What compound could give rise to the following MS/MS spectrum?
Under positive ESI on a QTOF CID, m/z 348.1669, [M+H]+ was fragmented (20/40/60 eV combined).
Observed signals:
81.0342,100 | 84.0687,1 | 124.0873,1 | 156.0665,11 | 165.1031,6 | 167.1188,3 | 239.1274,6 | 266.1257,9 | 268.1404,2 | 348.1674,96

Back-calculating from [M+H]+, 348.1669 - 1.0073 yields a neutral mass of 347.1596 Da.
Mass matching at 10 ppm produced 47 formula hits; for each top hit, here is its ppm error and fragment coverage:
C16H21N5O4 +0.8 ppm, 100%
C13H22FN5O5 -2.5 ppm, 100%
C11H22ClN9O2 +3.2 ppm, 100%
C10H22N9O3P +3.7 ppm, 100%
C14H26N3O5P -4.0 ppm, 100%
Equal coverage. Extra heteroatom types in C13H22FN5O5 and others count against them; C16H21N5O4 stands (+0.8 ppm, RDBE 9).
Which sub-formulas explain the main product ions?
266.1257 C11H16N5O3+, loss of C5H6O
167.1188 C9H15N2O+, loss of C7H7N3O3
165.1031 C9H13N2O+, loss of C7H9N3O3
81.0342 C5H5O+, loss of C11H17N5O3
Substructure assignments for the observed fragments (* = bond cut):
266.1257 *N1CCN(C(=O)c2cn(C3COCC3O)nn2)CC1
167.1188 *N1CCN(Cc2ccco2)CC1
165.1031 *N1CCN(Cc2ccco2)CC1
81.0342 *Cc1ccco1
This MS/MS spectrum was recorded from O=C(c1cn(C2COCC2O)nn1)N1CCN(Cc2ccco2)CC1, which has the formula C16H21N5O4.
